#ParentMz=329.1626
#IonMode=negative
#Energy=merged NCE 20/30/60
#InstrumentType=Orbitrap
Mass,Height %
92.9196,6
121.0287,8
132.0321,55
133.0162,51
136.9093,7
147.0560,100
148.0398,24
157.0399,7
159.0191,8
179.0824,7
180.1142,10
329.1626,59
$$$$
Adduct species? [M-H]-. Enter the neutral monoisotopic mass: 330.1692. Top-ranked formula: C17H22N4O3. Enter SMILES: COc1cccc(C=NNC(=O)CCc2c(C)n[nH]c2C)c1OC.
